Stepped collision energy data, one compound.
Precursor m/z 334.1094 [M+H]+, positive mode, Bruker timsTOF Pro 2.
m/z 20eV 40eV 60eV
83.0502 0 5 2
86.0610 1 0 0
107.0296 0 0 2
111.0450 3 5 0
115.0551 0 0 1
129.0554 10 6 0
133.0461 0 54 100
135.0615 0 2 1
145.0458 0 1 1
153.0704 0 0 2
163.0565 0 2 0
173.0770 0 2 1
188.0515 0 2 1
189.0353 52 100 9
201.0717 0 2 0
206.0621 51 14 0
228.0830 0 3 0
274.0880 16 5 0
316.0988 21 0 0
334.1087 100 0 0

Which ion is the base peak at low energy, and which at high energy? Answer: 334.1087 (C17H17FNO5+) and 133.0461 (C9H6F+), respectively.
Proposed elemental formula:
C17H16FNO5
Canonical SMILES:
O=C(O)CC1(NC(=O)c2ccc(-c3ccc(F)cc3)o2)CCOC1
Which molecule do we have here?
2-{3-[5-(4-fluorophenyl)furan-2-amido]oxolan-3-yl}acetic acid
